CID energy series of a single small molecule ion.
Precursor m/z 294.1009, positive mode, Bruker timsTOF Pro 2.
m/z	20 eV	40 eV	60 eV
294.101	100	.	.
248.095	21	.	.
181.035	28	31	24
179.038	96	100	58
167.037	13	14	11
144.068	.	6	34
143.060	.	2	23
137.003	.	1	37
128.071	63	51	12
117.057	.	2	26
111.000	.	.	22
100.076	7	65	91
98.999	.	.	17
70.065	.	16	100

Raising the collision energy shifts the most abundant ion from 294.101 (C14H17ClN3O2+) to 70.065 (C4H8N+).
- Adduct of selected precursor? [M+H]+
- Fragmentation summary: 248.095 C13H15ClN3+; 179.038 C9H8ClN2+; 167.037 C8H8ClN2+; 144.068 C9H8N2+; 143.060 C9H7N2+; 128.071 C6H10NO2+; 100.076 C5H10NO+; 70.065 C4H8N+
- Top-ranked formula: C14H16ClN3O2
- What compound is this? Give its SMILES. C1(C(=O)O)CCCN1Cc1nc2cc(Cl)ccc2n1C
